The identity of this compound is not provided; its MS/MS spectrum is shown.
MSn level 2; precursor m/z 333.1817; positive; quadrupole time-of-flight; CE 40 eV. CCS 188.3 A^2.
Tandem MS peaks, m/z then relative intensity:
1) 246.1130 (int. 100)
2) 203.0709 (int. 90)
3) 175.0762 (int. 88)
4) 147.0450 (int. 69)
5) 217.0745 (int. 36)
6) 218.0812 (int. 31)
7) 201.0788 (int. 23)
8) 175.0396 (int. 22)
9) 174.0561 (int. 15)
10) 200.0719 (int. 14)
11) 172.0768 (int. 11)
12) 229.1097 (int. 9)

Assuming [M+H]+, what neutral mass results? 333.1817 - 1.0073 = 332.1744 Da.
Mass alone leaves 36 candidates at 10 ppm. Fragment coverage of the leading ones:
C18H24N2O4 +2.5 ppm, 100%
C16H26F2N2OS +3.1 ppm, 55%
C13H25ClN6O2 +5.0 ppm, 55%
C11H21FN8O3 +7.1 ppm, 55%
C9H23F3N8S +7.8 ppm, 81%
Consensus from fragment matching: C18H24N2O4 (+2.5 ppm error, RDBE 8).
Major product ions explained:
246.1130 C14H16NO3+, loss of morpholine (C4H9NO)
218.0812 C12H12NO3+, loss of C6H13NO
203.0709 C12H11O3+, loss of C6H14N2O
201.0788 C12H11NO2+, loss of C6H14NO2
200.0719 C12H10NO2+, loss of C6H15NO2
175.0762 C11H11O2+, loss of C7H14N2O2
175.0396 C10H7O3+, loss of C8H18N2O
174.0561 C10H8NO2+, loss of C8H17NO2
147.0450 C9H7O2+, loss of C9H18N2O2
Which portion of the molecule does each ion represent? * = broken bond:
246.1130 *CCNC(=O)C1=Cc2cc(OCC)ccc2OC1
218.0812 *NC(=O)C1=Cc2cc(OCC)ccc2OC1
203.0709 *C(=O)C1=Cc2cc(OCC)ccc2OC1
201.0788 *CCNC(=O)C1=Cc2cc(*)ccc2OC1
Our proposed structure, CCOc1ccc2c(c1)C=C(C(=O)NCCN1CCOCC1)CO2, matches the formula C18H24N2O4.
